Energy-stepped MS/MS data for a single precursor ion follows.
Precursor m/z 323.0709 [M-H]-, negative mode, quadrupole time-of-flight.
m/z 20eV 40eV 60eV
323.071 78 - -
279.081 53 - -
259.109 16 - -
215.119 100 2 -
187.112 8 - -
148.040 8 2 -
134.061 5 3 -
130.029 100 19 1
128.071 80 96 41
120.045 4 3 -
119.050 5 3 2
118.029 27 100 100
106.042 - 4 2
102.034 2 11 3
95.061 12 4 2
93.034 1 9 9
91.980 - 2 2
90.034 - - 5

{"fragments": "279.081 C13H15N2O3S-; 130.029 C8H4NO-; 128.071 C6H10NO2-; 118.029 C7H4NO-; 102.034 C7H4N-", "formula": "C14H16N2O5S", "smiles": "CC1CN(S(=O)(=O)Cc2noc3ccccc23)CC1C(=O)O", "name": "rac-(3R,4R)-1-[(1,2-benzoxazol-3-yl)methanesulfonyl]-4-methylpyrrolidine-3-carboxylic acid"}
